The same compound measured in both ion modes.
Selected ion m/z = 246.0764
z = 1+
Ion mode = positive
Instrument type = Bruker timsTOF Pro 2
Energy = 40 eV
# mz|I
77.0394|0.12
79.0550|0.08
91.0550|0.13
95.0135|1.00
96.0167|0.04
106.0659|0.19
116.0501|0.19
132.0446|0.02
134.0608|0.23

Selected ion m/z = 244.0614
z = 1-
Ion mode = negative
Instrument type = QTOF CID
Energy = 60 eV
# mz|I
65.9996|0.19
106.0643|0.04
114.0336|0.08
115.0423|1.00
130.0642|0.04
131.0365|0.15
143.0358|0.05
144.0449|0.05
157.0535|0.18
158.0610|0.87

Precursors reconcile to 245.0691 from 246.0764 as [M+H]+, 245.0687 from 244.0614 as [M-H]-.
Elemental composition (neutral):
C13H11NO4
Fragment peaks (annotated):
from the [M-H]- precursor, 158.0610 C10H8NO-, 157.0535 C10H7NO-, 144.0449 C9H6NO-, 115.0423 C8H5N-, 114.0336 C8H4N-
Putative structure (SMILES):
CN(C(=O)c1ccco1)c1ccccc1C(=O)O
